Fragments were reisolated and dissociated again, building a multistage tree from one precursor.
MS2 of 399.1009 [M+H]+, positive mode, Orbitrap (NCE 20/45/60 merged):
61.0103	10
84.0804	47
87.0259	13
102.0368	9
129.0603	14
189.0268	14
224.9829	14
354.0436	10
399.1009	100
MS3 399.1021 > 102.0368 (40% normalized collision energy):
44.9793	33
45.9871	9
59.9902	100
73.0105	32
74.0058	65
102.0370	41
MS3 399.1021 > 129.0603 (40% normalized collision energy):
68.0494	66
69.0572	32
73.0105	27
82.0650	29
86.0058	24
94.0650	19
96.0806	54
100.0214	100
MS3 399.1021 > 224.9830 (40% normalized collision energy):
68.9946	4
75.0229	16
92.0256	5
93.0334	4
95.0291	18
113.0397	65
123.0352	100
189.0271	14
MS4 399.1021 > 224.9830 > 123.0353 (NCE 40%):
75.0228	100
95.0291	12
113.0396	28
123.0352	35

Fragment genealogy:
C15H22F3N2O3S2+ -(C11H14F3NO3S)-> C4H8NS+
C15H22F3N2O3S2+ -(C9H11F3NO3S)-> C6H11NS+
C15H22F3N2O3S2+ -(C8H18N2S)-> C7H4F3O3S+
Based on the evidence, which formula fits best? C15H21F3N2O3S2. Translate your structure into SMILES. FC(F)(F)Oc1ccc(S(=O)(=O)N2CCCSCC2CN(C)C)cc1.
